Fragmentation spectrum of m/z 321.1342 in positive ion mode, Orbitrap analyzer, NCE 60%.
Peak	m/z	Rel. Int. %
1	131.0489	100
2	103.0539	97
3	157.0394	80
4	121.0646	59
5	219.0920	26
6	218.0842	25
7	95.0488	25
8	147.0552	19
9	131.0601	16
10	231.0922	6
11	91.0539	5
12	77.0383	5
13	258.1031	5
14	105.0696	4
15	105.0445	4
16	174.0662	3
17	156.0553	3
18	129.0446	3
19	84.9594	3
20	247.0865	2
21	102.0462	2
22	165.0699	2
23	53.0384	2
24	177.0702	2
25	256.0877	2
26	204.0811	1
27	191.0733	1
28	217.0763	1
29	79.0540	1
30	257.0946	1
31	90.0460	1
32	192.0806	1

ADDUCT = [M+H]+
PRECURSOR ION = C18H17N4O2+
DIAGNOSTIC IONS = 91.0539 = benzyl/tropylium, 77.0383 = phenyl
FORMULA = C18H16N4O2
RDBE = 13
SMILES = NC(=O)c1cccc(CCNC(=O)c2ccc3nccnc3c2)c1
